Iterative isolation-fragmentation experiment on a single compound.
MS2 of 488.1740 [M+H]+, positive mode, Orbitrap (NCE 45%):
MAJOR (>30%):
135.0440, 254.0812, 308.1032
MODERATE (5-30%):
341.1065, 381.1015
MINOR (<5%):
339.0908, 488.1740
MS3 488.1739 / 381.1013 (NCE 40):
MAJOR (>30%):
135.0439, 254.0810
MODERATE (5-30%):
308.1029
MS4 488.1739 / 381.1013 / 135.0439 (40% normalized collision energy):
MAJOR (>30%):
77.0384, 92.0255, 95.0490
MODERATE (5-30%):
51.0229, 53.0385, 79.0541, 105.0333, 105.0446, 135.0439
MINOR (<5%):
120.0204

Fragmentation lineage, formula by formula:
C26H26N5O3S+, minus C7H9N gives C19H17N4O3S+, minus C11H10N4OS gives C8H7O2+
{"formula": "C26H25N5O3S", "smiles": "COc1ccccc1C(=O)Nc1ccc(-c2nnc(SCC(=O)Nc3ccc(C)cc3)n2C)cc1"}
